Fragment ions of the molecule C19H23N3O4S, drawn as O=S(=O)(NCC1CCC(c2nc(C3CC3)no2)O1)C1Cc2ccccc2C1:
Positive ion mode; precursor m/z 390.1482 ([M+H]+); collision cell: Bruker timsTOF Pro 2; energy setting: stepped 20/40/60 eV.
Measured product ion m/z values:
Major (> 30 %)	117.0702 390.1487
Moderate (5–30 %)	91.0543 100.0759 115.0545 210.1242 280.1004
Collision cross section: 186.4
